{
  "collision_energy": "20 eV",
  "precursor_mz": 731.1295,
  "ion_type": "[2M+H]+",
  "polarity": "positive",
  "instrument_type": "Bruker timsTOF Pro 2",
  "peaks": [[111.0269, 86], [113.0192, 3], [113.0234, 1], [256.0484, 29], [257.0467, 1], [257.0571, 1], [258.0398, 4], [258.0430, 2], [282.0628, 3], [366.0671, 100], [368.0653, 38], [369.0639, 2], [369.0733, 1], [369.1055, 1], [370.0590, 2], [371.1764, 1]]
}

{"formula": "C16H16ClN3O3S", "precursor_ion": "C32H33Cl2N6O6S2+", "fragments": "366.0671 C16H17ClN3O3S+; 256.0484 C10H11ClN3O3+; 111.0269 C6H7S+", "smiles": "CC(=O)Nc1ccc(NC(=O)C(=O)NC(C)c2cccs2)cc1Cl"}
